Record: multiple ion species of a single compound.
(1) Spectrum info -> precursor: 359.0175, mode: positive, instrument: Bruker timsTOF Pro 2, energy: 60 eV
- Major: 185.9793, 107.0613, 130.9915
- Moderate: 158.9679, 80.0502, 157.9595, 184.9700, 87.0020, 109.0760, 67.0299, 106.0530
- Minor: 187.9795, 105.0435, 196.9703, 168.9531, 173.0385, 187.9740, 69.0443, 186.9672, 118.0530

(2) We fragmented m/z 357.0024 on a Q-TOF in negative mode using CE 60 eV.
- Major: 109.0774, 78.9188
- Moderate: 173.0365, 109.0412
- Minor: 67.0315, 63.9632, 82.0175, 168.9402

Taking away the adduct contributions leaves 358.0102 from 359.0175 as [M+H]+, 358.0097 from 357.0024 as [M-H]-.
Question: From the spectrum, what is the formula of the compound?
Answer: C12H15BrN4O2S
Question: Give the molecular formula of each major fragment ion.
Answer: from the [M-H]- precursor, 109.0774 C6H9N2-, 78.9188 Br-, 67.0315 C3H3N2-, 63.9632 O2S-
Question: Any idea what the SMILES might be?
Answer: Cc1cc(Br)cnc1NS(=O)(=O)c1cn(C(C)C)cn1
